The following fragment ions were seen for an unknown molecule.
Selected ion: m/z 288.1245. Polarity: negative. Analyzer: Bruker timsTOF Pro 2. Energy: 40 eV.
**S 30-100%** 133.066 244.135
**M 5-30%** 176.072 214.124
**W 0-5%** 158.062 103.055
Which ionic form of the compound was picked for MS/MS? [M-H]-. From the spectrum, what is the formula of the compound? C16H19NO4. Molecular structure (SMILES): O=C(O)C1CCCN(C(=O)c2ccc3c(c2)CCOC3)C1.
